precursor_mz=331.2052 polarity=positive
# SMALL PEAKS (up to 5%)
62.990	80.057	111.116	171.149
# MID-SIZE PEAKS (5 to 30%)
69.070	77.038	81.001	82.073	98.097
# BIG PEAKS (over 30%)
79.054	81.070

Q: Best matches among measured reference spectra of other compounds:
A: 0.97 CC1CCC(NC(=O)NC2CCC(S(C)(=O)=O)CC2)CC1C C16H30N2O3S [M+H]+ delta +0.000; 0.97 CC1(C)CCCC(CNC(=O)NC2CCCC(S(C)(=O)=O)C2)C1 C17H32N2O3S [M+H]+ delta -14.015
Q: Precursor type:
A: [M+H]+
Q: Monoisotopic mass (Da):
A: 330.1977
Q: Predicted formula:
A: C16H30N2O3S
Q: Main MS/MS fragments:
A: 98.097 C6H12N+; 81.070 C6H9+; 81.001 CH5O2S+; 79.054 C6H7+; 69.070 C5H9+
Q: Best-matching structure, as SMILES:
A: C1CCC(NC(=O)NCC2CCCCC2C)CC1S(C)(=O)=O
Q: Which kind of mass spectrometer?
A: Bruker timsTOF Pro 2
Q: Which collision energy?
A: 60 eV
Q: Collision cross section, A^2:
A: 181.4
